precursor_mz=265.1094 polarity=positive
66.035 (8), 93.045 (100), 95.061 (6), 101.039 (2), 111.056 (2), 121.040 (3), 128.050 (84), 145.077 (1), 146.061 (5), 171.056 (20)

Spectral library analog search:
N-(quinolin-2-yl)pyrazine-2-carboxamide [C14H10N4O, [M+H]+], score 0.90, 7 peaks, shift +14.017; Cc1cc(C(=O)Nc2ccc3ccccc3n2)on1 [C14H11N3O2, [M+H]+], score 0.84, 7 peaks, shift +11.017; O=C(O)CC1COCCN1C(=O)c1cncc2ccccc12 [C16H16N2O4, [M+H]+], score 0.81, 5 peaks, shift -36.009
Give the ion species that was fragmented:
[M+H]+
So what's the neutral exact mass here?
264.1011
What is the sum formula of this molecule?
C15H12N4O
Determine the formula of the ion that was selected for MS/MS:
C15H13N4O+
Seeing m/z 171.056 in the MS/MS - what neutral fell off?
C5H6N2
Substructure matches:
amide, benzene ring, pyridine
Give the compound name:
5-methyl-N-(quinolin-2-yl)pyrazine-2-carboxamide
Give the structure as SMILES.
Cc1cnc(C(=O)Nc2ccc3ccccc3n2)cn1
Instrument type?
Bruker timsTOF Pro 2
CE:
40 eV
